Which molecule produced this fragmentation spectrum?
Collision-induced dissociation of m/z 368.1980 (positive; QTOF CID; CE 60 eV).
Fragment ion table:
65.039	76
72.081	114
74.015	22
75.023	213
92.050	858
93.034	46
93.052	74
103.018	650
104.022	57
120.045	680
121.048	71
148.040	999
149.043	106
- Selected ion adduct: [M+H]+
- Which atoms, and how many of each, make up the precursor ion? C21H26N3O3+
- To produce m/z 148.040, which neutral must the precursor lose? C13H20N2O
- Determine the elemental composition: C21H25N3O3
- Write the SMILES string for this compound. O=C(N)c1cccc(C(=O)NCC(c2cccc(OC)c2)N2CCCC2)c1
